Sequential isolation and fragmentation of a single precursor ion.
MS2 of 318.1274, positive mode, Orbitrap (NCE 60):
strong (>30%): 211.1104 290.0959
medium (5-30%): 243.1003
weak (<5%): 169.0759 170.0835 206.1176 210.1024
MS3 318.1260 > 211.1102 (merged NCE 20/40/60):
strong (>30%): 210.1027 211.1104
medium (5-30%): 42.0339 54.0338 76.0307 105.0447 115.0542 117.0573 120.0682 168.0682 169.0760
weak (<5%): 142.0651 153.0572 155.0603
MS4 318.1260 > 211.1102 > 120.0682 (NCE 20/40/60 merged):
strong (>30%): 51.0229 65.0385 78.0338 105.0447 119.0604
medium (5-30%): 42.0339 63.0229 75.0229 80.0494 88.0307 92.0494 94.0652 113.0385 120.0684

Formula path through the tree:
C16H20N3O2S+ -(C3H7O2S)-> C13H13N3+ -(C6H5N)-> C7H8N2+
Q: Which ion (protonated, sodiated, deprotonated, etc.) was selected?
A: [M+H]+
Q: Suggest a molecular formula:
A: C16H19N3O2S
Q: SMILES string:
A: Cc1nc(Nc2ccc(S(C)(=O)=O)cc2)cc(C2CCC2)n1
